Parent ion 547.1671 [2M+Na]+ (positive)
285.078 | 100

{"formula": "C12H14N4OS", "instrument": "Bruker timsTOF Pro 2", "collision_energy": "20 eV", "ccs": "225.3"}
